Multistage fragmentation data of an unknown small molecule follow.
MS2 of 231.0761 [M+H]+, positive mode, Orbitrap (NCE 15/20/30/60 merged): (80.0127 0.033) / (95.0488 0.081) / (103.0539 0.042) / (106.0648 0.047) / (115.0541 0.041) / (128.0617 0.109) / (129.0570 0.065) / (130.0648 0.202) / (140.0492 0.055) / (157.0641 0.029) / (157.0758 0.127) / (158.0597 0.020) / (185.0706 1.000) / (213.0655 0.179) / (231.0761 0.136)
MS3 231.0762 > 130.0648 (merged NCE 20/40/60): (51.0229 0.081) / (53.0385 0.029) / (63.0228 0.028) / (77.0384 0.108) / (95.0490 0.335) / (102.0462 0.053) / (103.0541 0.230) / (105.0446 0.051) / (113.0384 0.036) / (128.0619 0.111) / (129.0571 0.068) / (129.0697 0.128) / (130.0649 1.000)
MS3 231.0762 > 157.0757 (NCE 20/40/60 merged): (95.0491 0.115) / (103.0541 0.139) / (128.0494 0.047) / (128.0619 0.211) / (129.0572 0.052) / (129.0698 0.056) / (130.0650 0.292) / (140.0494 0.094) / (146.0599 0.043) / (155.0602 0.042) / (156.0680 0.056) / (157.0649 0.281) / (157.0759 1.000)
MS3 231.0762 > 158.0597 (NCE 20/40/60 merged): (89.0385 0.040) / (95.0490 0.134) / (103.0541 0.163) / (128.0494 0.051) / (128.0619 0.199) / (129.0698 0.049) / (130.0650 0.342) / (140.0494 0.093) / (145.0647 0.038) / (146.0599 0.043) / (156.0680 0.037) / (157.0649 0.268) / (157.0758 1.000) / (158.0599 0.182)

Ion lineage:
C12H11N2O3+ -(C2H2O3)-> C10H9N2+
FORMULA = C12H10N2O3
SMILES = C(=O)(O)Cn1nc(-c2ccccc2)ccc1=O
